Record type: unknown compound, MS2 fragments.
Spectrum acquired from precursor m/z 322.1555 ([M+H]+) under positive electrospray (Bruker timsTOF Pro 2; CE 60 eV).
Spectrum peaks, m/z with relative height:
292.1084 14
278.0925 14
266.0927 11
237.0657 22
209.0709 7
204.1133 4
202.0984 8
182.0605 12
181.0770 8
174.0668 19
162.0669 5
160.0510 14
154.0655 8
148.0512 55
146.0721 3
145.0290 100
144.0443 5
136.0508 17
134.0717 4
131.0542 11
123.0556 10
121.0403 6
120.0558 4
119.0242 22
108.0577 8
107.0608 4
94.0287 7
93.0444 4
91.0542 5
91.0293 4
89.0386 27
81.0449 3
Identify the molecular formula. C19H19N3O2
Deduced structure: O=C(Nc1ccc(N2CCCCC2)nc1)c1cc2ccccc2o1
Name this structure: N-[6-(piperidin-1-yl)pyridin-3-yl]-1-benzofuran-2-carboxamide
